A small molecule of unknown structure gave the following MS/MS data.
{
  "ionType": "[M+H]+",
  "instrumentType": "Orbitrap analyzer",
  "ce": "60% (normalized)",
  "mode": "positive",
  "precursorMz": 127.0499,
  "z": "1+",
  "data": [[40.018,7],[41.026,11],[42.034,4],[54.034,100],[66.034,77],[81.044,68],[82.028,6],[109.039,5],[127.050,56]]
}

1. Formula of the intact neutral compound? C5H6N2O2
2. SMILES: Cc1ncc(C(=O)O)[nH]1
3. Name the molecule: 2-Methyl-1H-imidazole-4-carboxylic acid
4. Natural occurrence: Pelomonas puraquae
